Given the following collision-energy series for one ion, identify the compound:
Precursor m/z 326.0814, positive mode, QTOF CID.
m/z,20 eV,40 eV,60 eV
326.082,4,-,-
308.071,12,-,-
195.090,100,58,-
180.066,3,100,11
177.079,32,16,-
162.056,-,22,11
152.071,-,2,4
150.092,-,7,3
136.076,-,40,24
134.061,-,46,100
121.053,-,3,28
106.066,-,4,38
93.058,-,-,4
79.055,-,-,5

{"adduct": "[M+H]+", "fragments": "308.071 C13H14N3O4S+, 180.066 C9H10NO3+, 177.079 C10H11NO2+, 162.056 C9H8NO2+, 136.076 C8H10NO+, 134.061 C8H8NO+, 121.053 C7H7NO+, 106.066 C7H8N+", "formula": "C13H15N3O5S", "smiles": "COc1ccc(CCC(=O)O)cc1NS(=O)(=O)c1c[nH]cn1"}
